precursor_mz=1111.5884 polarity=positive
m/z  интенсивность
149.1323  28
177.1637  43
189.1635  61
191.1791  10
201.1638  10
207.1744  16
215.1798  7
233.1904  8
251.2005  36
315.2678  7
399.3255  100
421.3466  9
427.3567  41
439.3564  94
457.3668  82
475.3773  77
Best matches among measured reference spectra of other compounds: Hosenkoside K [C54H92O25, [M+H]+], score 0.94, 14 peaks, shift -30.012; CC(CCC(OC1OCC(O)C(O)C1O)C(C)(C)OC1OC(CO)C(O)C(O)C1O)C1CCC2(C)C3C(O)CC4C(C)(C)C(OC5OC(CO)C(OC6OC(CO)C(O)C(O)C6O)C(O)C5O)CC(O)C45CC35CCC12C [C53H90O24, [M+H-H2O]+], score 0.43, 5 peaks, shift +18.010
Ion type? [M+H]+
Which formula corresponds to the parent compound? C53H90O24
The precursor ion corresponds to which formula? C53H91O24+
Common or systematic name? Hosenkoside M
Identify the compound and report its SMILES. CC(COC1OC(CO)C(O)C(O)C1O)C1CCC2(CCC3(C)C(CCC4C5(C)CCC(OC6OC(CO)C(O)C(O)C6OC6OCC(O)C(O)C6O)C(C)(COC6OC(CO)C(O)C(O)C6O)C5CCC43C)C2O)CO1
Occurs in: Impatiens balsamina
Instrument: Orbitrap ID-X
Collision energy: NCE 20%
